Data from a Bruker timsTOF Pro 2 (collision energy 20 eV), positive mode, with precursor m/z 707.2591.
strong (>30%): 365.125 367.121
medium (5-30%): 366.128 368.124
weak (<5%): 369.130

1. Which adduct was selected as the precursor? [2M+Na]+
2. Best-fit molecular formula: C16H23ClN2O4
